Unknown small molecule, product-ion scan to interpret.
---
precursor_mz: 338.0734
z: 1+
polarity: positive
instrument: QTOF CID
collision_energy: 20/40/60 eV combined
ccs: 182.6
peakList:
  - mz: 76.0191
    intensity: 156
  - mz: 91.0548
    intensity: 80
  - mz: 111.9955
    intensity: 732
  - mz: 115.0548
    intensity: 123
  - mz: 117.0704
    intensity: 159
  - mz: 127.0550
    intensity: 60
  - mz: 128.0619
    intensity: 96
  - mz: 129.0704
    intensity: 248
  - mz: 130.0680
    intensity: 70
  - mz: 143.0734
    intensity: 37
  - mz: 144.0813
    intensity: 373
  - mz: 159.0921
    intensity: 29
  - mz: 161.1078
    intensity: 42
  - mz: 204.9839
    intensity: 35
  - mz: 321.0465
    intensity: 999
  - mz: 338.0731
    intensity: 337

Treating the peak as [M+H]+ leaves a neutral of 338.0734 - 1.0073 = 337.0661 Da.
Elemental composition C15H16ClN3O2S (+2.8 ppm, RDBE 9), picked from 96 formulas within 10 ppm.
My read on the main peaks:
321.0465 C15H14ClN2O2S+, loss of ammonia (H3N)
144.0813 C10H10N+, loss of C5H7ClN2O2S
129.0704 C10H9+, loss of C5H8ClN3O2S
128.0619 C10H8+, loss of C5H9ClN3O2S
117.0704 C9H9+, loss of C6H8ClN3O2S
115.0548 C9H7+, loss of C6H10ClN3O2S
111.9955 C5H3ClN+, loss of C10H14N2O2S
91.0548 C7H7+, loss of C8H10ClN3O2S; benzyl/tropylium
76.0191 C5H2N+, loss of C10H15ClN2O2S
Substructures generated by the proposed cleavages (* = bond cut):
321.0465 *C1CN(S(=O)(=O)c2cncc(Cl)c2)CC1c1ccccc1
144.0813 *C1CN(*)CC1c1ccccc1
111.9955 *c1cncc(Cl)c1
91.0548 *C(*)c1ccccc1
Identified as (3S,4R)-1-[(5-chloropyridin-3-yl)sulfonyl]-4-phenylpyrrolidin-3-amine (C15H16ClN3O2S); SMILES: C1C(N)C(c2ccccc2)CN1S(=O)(=O)c1cncc(Cl)c1
